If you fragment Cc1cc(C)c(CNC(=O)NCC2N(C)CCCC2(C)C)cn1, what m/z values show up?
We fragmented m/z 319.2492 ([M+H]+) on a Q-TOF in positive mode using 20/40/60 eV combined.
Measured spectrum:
(93.0709, 3)
(120.0816, 40)
(121.0889, 9)
(140.1442, 33)
(157.1706, 43)
(163.0871, 100)
(183.1495, 32)
(319.2494, 85)
Collision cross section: 180.2
